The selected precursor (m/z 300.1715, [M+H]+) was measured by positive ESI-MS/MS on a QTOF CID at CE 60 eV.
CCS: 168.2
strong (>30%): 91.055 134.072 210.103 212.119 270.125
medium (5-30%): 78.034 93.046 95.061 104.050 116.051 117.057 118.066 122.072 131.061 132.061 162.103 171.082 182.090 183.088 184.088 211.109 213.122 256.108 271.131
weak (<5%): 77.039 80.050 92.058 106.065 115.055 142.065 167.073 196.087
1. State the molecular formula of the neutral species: C17H21N3O2
2. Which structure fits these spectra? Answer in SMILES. c1cccc(C(CC)c2nnc3n2CCC(C(=O)OC)C3)c1
